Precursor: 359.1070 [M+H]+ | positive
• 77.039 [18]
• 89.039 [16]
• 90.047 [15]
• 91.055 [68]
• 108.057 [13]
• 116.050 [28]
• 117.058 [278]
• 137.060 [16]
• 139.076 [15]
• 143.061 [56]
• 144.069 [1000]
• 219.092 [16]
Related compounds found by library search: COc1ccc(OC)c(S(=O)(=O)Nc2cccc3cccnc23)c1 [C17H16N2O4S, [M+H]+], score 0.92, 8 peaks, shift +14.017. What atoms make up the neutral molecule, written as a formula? C18H18N2O4S. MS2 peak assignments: 144.069 C9H8N2+, 143.061 C9H7N2+, 91.055 C7H7+. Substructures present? methoxy, aniline nitrogen, sulfonamide, benzene ring, pyridine. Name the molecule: 2,5-dimethoxy-4-methyl-N-(quinolin-8-yl)benzene-1-sulfonamide. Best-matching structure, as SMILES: COc1cc(S(=O)(=O)Nc2cccc3cccnc23)c(OC)cc1C. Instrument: Bruker timsTOF Pro 2. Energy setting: 60 eV. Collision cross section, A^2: 179.2.
